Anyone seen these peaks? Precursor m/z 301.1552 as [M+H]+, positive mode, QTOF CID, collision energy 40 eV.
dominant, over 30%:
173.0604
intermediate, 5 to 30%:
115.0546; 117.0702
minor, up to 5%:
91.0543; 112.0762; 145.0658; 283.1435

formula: C17H20N2O3
fragments: 173.0604 C11H9O2+, 145.0658 C10H9O+, 117.0702 C9H9+, 115.0546 C9H7+
smiles: Cc1cc2occ(C(=O)NCC3CCCC(=O)N3)c2cc1C
